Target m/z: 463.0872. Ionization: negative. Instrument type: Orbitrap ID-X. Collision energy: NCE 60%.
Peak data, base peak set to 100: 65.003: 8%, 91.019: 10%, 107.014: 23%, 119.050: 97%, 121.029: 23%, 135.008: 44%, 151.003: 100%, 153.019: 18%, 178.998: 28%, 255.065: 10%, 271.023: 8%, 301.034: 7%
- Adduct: [M-H]-
- How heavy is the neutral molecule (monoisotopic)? 464.0955
- Parent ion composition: C21H19O12-
- For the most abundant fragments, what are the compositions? 151.003 C7H3O4-; 135.008 C7H3O3-; 107.014 C6H3O2-
- m/z 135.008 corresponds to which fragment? C7H3O3-
- Neutral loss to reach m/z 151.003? C14H16O8
- Are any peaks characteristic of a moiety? 151.003 = flavonoid A-ring RDA ion (1,3A-)
- Best-fit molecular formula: C21H20O12
- Equivalents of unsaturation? 12
- Classification: Phenylpropanoids and polyketides > Flavonoids > Flavonoid glycosides
- Biosynthetic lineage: Shikimates and Phenylpropanoids > Flavonoids
- Anyone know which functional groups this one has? phenol, alcohol, glycoside, benzene ring
- Annotated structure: O=c1c(O)c(-c2ccc(OC3OC(CO)C(O)C(O)C3O)c(O)c2)oc2cc(O)cc(O)c12
- Compound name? Spiraeoside
- It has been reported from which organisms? Allium cepa, Filipendula ulmaria, among others
